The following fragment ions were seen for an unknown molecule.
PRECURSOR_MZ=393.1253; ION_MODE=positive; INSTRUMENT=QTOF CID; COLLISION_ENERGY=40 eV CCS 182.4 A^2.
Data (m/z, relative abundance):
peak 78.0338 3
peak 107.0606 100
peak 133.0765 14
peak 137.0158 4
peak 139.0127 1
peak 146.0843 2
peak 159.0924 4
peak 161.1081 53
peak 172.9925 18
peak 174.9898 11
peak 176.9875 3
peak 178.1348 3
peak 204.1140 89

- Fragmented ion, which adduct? [M+H]+
- Calc. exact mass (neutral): 392.1171
- Give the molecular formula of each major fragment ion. 204.1140 C11H14N3O+; 172.9925 C8H7Cl2+; 161.1081 C10H13N2+; 133.0765 C8H9N2+; 107.0606 C6H7N2+
- Lost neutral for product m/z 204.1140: C8H9Cl2N
- State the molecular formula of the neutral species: C19H22Cl2N4O
- Proper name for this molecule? 1-[1-(3,4-dichlorophenyl)ethyl]-3-[1-(pyridin-2-yl)piperidin-4-yl]urea
- Output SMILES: CC(NC(=O)NC1CCN(c2ccccn2)CC1)c1ccc(Cl)c(Cl)c1
